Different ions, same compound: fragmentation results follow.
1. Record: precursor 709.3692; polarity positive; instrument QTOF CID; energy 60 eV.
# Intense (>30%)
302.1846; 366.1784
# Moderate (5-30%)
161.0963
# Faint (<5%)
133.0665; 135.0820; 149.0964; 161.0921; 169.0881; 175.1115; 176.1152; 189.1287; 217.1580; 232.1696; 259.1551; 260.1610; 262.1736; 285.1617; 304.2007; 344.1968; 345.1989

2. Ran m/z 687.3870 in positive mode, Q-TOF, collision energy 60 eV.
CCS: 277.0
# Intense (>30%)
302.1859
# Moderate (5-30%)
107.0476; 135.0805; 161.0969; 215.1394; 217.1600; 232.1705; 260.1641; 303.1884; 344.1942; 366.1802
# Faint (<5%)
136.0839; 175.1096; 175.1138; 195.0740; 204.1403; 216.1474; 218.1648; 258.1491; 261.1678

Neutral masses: 343.1900 from 709.3692 as [2M+Na]+, 343.1899 from 687.3870 as [2M+H]+.
Question: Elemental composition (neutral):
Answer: C19H25N3O3
Question: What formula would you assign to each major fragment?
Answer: from the [2M+Na]+ precursor, 366.1784 C19H25N3NaO3+; 217.1580 C15H21O+; 189.1287 C13H17O+; 161.0963 C11H13O+; 149.0964 C10H13O+
Question: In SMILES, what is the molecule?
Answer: CCOc1ccc(CCC2CCN(C(=O)c3noc(C)n3)CC2)cc1
